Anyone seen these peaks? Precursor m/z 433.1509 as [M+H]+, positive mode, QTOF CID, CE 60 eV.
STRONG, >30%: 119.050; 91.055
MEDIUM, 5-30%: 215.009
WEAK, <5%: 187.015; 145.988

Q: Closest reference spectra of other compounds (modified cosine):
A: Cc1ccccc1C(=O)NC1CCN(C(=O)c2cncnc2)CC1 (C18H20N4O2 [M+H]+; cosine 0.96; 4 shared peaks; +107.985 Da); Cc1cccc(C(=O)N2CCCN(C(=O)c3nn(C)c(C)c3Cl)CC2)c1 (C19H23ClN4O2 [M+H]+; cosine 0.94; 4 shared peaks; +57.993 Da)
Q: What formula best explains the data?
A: C21H22F2N4O2S
Q: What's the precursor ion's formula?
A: C21H23F2N4O2S+
Q: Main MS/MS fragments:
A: 215.009 C8H5F2N2OS+
Q: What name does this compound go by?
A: 3-(difluoromethyl)-1-methyl-N-[1-(4-methylbenzoyl)piperidin-4-yl]-1H-thieno[2,3-c]pyrazole-5-carboxamide
Q: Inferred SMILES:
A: Cc1ccc(C(=O)N2CCC(NC(=O)c3cc4c(C(F)F)nn(C)c4s3)CC2)cc1
